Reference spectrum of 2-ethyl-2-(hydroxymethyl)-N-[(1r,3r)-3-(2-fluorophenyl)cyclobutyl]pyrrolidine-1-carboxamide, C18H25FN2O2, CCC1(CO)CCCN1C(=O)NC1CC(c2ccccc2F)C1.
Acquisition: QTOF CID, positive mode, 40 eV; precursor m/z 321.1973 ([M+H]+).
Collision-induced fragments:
strong (>30%): 95.0863 109.0457 112.1127 113.0967 130.1234 149.0767
medium (5-30%): 71.0499 93.0705
weak (<5%): 84.0815 129.0705 134.0537 147.0610
